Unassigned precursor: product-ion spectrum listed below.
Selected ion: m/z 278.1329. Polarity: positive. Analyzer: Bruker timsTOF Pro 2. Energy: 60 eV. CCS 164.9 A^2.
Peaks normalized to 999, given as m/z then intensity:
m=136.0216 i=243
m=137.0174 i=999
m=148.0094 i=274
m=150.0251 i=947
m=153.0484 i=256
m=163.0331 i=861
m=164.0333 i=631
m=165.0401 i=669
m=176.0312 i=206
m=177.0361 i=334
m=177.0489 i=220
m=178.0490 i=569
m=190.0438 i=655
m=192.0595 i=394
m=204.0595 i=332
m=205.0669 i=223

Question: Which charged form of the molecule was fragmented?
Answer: [M+H]+
Question: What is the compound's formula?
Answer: C14H19N3OS
Question: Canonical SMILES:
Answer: CCc1cc2c(N3CC(C)OC(C)C3)ncnc2s1
